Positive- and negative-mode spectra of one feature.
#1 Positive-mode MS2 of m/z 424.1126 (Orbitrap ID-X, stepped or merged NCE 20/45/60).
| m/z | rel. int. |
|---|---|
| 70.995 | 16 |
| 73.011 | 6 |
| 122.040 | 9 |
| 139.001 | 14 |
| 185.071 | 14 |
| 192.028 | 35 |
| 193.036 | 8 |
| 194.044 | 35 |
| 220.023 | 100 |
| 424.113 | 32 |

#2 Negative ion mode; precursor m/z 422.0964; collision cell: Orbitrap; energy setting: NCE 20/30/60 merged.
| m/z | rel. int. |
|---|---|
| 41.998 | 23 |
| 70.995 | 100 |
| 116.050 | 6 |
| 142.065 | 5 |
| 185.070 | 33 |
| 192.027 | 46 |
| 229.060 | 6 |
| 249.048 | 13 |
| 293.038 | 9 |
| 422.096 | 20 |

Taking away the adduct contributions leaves 423.1053 from 424.1126 as [M+H]+, 423.1037 from 422.0964 as [M-H]-.
{"formula": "C22H18FN3O3S", "fragments": "from the [M-H]- precursor, 229.060 C12H9N2O3-, 192.027 C10H7FNS-, 185.070 C11H9N2O-, 116.050 C8H6N-, 41.998 CNO-", "smiles": "Cc1nc(-c2ccccc2F)sc1C(=O)NC(Cc1c[nH]c2ccccc12)C(=O)O"}
